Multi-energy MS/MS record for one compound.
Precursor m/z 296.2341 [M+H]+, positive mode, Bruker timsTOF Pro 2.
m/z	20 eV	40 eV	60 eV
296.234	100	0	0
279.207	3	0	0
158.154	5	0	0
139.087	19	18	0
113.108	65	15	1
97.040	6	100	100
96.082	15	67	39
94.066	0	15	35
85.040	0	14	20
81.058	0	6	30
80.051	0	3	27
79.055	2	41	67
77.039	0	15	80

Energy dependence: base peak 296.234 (C16H30N3O2+) at low CE -> 97.040 (C4H5N2O+) at high CE.
- From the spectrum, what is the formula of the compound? C16H29N3O2
- Structure, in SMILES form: CC(C)(CNC(=O)N1CC2CCC2(N)C1)C1CCOCC1
